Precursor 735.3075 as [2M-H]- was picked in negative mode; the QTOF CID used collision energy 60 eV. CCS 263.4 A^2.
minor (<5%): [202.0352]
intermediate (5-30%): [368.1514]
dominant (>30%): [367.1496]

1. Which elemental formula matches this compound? C16H19F3N6O
